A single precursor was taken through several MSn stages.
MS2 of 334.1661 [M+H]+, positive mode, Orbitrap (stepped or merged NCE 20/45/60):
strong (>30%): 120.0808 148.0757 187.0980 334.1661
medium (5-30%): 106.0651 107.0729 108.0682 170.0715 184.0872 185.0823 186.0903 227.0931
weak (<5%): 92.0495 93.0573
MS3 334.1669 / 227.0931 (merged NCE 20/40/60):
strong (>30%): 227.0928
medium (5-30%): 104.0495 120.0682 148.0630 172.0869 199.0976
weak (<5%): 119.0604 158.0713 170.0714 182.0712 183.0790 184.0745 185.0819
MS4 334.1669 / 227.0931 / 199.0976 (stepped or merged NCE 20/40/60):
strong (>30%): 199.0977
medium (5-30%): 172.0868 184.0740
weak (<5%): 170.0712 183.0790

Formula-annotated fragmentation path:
C19H20N5O+, minus C7H9N gives C12H11N4O+, minus CO gives C11H11N4+
1. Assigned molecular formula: C19H19N5O
2. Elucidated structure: C(Cc1cncc(C)c1)C(=O)Nc1ccc(Nc2ncccn2)cc1
